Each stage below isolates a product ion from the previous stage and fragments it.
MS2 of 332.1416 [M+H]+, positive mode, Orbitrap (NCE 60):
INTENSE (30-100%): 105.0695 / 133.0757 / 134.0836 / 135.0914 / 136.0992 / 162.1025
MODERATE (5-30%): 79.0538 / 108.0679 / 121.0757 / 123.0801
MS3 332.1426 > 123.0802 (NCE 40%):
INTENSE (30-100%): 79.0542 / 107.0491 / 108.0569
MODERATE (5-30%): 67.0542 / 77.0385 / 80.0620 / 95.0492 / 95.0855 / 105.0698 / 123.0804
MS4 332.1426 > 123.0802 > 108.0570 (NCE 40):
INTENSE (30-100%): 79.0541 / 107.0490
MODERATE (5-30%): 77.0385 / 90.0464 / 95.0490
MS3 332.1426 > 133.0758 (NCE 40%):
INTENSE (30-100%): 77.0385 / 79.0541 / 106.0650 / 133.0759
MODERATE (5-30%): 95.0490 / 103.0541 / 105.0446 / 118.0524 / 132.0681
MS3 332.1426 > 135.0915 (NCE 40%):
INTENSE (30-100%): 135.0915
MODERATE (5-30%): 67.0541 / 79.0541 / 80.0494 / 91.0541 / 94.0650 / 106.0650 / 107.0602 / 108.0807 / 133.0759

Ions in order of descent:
C17H22N3O2S+ -(C9H13NO2S)-> C8H9N2+
C17H22N3O2S+ -(C9H11NO2S)-> C8H11N2+
1. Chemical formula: C17H21N3O2S
2. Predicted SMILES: Cc1ccc(C)c(S(=O)(=O)N2CCn3nc4c(c3C2)CCC4)c1
